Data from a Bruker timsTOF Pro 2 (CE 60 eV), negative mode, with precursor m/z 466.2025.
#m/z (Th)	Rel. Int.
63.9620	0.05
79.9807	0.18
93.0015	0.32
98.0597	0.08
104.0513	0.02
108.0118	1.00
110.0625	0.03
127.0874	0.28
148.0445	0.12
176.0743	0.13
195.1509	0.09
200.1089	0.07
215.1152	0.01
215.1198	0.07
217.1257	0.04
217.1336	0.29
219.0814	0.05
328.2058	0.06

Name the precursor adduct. [M+HCOO]-. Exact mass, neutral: 421.2035. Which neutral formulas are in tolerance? C15H30F3N3O7 (+1.7 ppm), C21H31N3O4S (+1.8 ppm), C17H30F2N5O3P (-2.7 ppm), C18H33Cl2N5O2 (+7.5 ppm), C19H30F3N3O2S (+7.6 ppm); 102 CHNOPSFCl formulas within 10 ppm. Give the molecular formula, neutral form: C21H31N3O4S. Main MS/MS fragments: 217.1336 C13H17N2O-, 108.0118 C2H6NO2S-, 93.0015 C2H5O2S-. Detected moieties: amide, sulfonamide, benzene ring, piperidine. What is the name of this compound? N-benzyl-1-[1-(ethanesulfonyl)piperidine-4-carbonyl]piperidine-4-carboxamide. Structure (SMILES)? CCS(=O)(=O)N1CCC(C(=O)N2CCC(C(=O)NCc3ccccc3)CC2)CC1.
